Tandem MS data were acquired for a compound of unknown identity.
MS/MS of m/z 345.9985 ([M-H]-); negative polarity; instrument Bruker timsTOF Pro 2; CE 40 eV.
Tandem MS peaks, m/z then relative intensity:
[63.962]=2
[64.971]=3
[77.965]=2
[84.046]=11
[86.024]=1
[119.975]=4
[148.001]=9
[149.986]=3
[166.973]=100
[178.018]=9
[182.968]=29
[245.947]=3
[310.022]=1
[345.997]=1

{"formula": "C13H14ClNO4S2", "smiles": "O=S(=O)(NC1(CO)CCOC1)c1sc2ccccc2c1Cl"}
